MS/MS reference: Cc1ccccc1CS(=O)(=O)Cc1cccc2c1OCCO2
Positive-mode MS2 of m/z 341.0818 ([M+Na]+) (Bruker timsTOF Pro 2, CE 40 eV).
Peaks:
(105.0327 2) C7H5O+ | (105.0711 7) C8H9+ | (121.0643 5) C8H9O+ | (131.0492 2) C9H7O+ | (149.0603 100) C9H9O2+
